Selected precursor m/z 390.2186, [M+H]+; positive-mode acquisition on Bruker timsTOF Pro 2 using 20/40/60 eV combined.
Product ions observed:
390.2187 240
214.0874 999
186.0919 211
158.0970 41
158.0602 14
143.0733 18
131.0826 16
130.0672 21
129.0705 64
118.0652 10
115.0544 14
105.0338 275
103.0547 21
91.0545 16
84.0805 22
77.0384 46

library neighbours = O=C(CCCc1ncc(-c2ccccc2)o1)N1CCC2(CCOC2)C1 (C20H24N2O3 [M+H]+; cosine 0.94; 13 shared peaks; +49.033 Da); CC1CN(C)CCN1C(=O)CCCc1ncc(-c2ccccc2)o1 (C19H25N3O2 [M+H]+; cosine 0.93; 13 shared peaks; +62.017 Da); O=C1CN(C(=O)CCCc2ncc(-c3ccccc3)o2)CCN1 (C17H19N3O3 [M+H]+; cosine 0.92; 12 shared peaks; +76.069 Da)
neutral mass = 389.2103
formula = C24H27N3O2
precursor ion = C24H28N3O2+
fragments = 214.0874 C13H12NO2+, 186.0919 C12H12NO+, 129.0705 C10H9+, 105.0338 C7H5O+, 77.0384 C6H5+
name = 4-(5-phenyl-1,3-oxazol-2-yl)-1-[4-(phenylamino)piperidin-1-yl]butan-1-one
smiles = O=C(CCCc1ncc(-c2ccccc2)o1)N1CCC(Nc2ccccc2)CC1
